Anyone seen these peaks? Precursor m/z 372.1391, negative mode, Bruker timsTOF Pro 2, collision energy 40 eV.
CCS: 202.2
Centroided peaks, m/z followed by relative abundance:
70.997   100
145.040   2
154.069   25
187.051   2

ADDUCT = [M-H]-
CANDIDATE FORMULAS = C19H23N3O3S (+1.0 ppm), C10H22F2N7O4P (+6.6 ppm), C21H21F2NO3 (-6.9 ppm); 86 CHNOPSFCl formulas within 10 ppm
FORMULA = C19H23N3O3S
RDBE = 10
NAME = 2-butyl-4-methyl-N-{3-[(2-oxo-1,3-oxazolidin-3-yl)methyl]phenyl}-1,3-thiazole-5-carboxamide
SMILES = CCCCc1nc(C)c(C(=O)Nc2cccc(CN3CCOC3=O)c2)s1
